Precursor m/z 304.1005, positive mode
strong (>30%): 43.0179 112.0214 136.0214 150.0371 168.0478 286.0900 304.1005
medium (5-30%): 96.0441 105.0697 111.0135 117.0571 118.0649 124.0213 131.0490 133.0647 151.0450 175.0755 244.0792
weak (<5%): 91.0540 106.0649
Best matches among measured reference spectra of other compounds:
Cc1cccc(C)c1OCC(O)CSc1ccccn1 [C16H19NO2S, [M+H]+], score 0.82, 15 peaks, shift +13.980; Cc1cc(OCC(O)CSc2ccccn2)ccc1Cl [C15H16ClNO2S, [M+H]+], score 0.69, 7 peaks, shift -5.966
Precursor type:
[M+H]+
Which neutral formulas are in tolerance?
C16H17NO3S (+1.0 ppm), C13H18FNO4S (-2.8 ppm), C11H12F3N5O2 (-3.6 ppm); 21 CHNOPSFCl formulas within 5 ppm
Determine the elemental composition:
C16H17NO3S
Groups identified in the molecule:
ketone; alcohol; thioether; benzene ring; pyridine
Give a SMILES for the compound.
O(CC(O)CSc1ccccn1)c1ccc(C(C)=O)cc1
Instrument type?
Orbitrap ID-X
Energy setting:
stepped or merged NCE 20/30/60
